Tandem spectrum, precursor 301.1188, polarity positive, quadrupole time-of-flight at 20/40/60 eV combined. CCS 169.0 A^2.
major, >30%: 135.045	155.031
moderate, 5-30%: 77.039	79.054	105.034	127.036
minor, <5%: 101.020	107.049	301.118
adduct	[M+H]+
formula	C16H16N2O4
name	3-[(1,3-dioxaindan-5-yl)methyl]-1-[(3-hydroxyphenyl)methyl]urea
smiles	O=C(NCc1cccc(O)c1)NCc1ccc2c(c1)OCO2
